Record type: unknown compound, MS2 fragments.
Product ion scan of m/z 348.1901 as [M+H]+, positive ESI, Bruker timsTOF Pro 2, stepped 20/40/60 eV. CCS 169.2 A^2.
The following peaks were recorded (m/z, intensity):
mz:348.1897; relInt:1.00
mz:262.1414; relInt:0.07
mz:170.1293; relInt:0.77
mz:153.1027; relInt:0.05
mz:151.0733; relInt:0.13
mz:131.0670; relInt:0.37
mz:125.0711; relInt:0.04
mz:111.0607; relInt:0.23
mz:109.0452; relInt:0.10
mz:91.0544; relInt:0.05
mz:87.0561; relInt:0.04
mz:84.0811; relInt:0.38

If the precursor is [M+H]+, then M = 348.1901 - 1.0073 = 347.1828 Da.
Accurate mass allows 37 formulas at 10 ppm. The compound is C16H24F3N3O2 (+2.2 ppm, 5 rings plus double bonds).
Assigned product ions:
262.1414 C13H19F3NO+, loss of C3H6N2O
170.1293 C8H16N3O+, loss of C8H9F3O
153.1027 C8H13N2O+, loss of C8H12F3NO
151.0733 C7H10F3+, loss of C9H15N3O2
131.0670 C7H9F2+, loss of C9H16FN3O2
111.0607 C7H8F+, loss of C9H17F2N3O2
109.0452 C7H6F+, loss of C9H19F2N3O2
91.0544 C7H7+, loss of C9H18F3N3O2
84.0811 C5H10N+, loss of C11H15F3N2O2; tetrahydropyridinium (piperidine type)
Record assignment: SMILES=O=C(C1CCCCC1C(F)(F)F)N1CCC(N2CCNC2=O)CC1; formula=C16H24F3N3O2
